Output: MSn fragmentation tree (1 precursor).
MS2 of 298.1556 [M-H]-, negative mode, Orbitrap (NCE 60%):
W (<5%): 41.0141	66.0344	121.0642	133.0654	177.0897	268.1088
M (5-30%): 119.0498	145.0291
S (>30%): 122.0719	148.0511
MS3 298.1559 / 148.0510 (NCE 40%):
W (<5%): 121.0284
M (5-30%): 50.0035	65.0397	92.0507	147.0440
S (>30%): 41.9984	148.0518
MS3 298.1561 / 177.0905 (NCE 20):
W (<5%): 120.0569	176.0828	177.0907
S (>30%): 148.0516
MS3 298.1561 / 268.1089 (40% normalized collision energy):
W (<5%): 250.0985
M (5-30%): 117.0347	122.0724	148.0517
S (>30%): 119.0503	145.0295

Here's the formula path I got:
C17H20N3O2-, minus C10H14O gives C7H6N3O-
C17H20N3O2-, minus C8H9O gives C9H11N3O-
C17H20N3O2-, minus C2H6 gives C15H14N3O2-
FORMULA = C17H21N3O2
SMILES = COc1ccc(CC(C)C(=O)Nc2cc(C3CC3)[nH]n2)cc1
